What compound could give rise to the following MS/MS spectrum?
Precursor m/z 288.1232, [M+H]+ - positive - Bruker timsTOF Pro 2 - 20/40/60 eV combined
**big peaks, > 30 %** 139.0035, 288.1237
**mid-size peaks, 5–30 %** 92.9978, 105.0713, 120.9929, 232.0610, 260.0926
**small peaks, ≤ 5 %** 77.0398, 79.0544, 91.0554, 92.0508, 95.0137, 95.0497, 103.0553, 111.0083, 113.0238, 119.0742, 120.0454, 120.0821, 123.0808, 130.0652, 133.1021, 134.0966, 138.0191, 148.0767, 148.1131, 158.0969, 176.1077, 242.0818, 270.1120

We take [M+H]+, so the intact neutral weighs 288.1232 - 1.0073 = 287.1159 Da.
A 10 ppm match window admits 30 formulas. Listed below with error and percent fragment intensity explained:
C16H17NO4 +0.6 ppm, 100%
C13H18FNO5 -3.4 ppm, 89%
C11H18ClN5O2 +3.6 ppm, 98%
C10H18N5O3P +4.2 ppm, 100%
C9H14FN7O3 +5.9 ppm, 100%
Equal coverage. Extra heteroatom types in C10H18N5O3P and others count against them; C16H17NO4 stands (+0.6 ppm, RDBE 9).
MS2 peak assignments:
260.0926 C14H14NO4+, loss of ethylene (C2H4)
232.0610 C12H10NO4+, loss of C4H8
176.1077 C11H14NO+, loss of C5H4O3
139.0035 C6H3O4+, loss of C10H15N
120.9929 C6HO3+, loss of C10H17NO
105.0713 C8H9+, loss of C8H9NO4
92.9978 C5HO2+, loss of C11H17NO2
The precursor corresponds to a C16H17NO4 species with structure CCc1ccc(CC)c(NC(=O)c2cc(C(=O)O)co2)c1.
